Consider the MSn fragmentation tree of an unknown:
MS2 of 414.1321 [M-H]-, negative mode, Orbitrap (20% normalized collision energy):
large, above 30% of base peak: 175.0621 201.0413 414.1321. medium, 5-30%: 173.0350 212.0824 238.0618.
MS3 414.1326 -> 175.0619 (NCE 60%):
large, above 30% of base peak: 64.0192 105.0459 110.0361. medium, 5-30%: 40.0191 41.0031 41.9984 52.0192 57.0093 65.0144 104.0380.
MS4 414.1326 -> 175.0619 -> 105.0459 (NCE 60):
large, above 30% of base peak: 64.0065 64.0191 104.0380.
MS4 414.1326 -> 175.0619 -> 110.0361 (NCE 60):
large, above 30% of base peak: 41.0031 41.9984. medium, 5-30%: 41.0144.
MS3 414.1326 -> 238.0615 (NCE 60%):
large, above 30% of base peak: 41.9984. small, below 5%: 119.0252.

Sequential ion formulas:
C21H16N7O3- -(C13H9N3O2)-> C8H7N4O- -(C2H2N2O)-> C6H5N2-
C21H16N7O3- -(C8H8N4O)-> C13H8N3O2-
Question: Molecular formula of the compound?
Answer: C21H17N7O3
Question: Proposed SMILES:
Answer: c1ccc(NC(=O)c2cnn(-c3ccc(=O)[nH]n3)c2C)cc1C(=O)Nc1ccncc1
